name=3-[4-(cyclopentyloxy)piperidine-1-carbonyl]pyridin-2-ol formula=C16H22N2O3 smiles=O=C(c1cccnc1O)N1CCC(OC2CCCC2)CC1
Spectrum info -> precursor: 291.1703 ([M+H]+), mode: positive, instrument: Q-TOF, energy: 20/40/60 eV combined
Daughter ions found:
**over 30%** 122.0243,151.0511,223.1082
**5 to 30%** 84.0820,94.0298,102.0922,205.0976,291.1713
**up to 5%** 170.1546
CCS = 172.5
